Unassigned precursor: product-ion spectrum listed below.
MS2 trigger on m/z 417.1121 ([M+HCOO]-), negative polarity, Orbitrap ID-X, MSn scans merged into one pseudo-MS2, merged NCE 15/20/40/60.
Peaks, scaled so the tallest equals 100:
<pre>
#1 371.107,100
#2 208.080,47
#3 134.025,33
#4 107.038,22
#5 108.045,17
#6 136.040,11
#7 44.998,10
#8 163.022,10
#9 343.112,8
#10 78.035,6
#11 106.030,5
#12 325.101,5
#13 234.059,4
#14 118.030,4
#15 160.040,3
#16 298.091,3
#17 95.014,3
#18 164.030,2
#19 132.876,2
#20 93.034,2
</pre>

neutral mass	372.1144
precursor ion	C20H21N2O6S-
fragments	371.107 C19H19N2O4S-; 208.080 C11H14NOS-; 134.025 C7H4NO2-; 108.045 C6H6NO-; 107.038 C6H5NO-
neutral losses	CH2O2 (formic acid from the adduct) to 371.107
formula	C19H20N2O4S
rdbe	11
groups	amide; benzene ring; thiophene
smiles	CN(C)C(=O)c1cc2c(s1)CCC(C(=O)Nc1ccc3c(c1)OCO3)C2
name	N5-(2H-1,3-BENZODIOXOL-5-YL)-N2,N2-DIMETHYL-4,5,6,7-TETRAHYDRO-1-BENZOTHIOPHENE-2,5-DICARBOXAMIDE
